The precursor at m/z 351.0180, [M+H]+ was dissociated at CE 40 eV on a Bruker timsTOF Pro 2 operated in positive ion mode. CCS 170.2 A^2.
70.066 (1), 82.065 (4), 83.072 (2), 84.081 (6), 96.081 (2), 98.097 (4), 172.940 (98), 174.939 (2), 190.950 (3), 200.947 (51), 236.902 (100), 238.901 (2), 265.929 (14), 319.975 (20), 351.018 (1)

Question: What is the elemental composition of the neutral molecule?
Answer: C12H16BrFN2O2S
Question: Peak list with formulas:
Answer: 319.975 C11H12BrFNO2S+, 236.902 C6H3BrFO2S+, 172.940 C6H3BrF+
Question: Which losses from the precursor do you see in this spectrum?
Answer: CH5N (methylamine) to 319.975
Question: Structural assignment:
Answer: CNCC1CCCN1S(=O)(=O)c1ccc(F)c(Br)c1
